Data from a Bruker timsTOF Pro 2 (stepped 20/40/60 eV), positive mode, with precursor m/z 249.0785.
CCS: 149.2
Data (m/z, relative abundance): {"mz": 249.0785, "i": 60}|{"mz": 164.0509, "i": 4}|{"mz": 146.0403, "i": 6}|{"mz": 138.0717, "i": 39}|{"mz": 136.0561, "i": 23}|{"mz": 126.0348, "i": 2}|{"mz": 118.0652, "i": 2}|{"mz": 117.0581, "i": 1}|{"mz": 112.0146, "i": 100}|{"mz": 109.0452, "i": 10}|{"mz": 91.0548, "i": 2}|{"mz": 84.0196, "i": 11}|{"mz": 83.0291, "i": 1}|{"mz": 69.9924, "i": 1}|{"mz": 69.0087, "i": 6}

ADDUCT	[M+H]+
NEUTRAL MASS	248.0710
PRECURSOR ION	C11H10FN4O2+
FRAGMENTS	138.0717 C8H9FN+; 136.0561 C8H7FN+; 112.0146 C3H2N3O2+
DIAGNOSTIC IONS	109.0452 = fluorobenzyl
FORMULA	C11H9FN4O2
RDBE	9
GROUPS	amide; benzene ring; aryl fluoride
SMILES	O=C(c1nc(=O)[nH][nH]1)N1CCc2ccc(F)cc21
NAME	5-(6-fluoro-2,3-dihydro-1H-indole-1-carbonyl)-2,3-dihydro-1H-1,2,4-triazol-3-one
